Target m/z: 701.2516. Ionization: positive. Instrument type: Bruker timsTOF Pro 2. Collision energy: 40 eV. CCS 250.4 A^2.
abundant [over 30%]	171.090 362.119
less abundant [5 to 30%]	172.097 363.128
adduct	[2M+Na]+
formula	C15H16F3N5O
precursor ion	C30H32F6N10NaO2+
groups	urea; pyridine; pyrazole; trifluoromethyl
name	3-[1-methyl-3-(trifluoromethyl)-1H-pyrazol-4-yl]-1-[(8S)-5,6,7,8-tetrahydroquinolin-8-yl]urea
smiles	Cn1cc(NC(=O)NC2CCCc3cccnc32)c(C(F)(F)F)n1
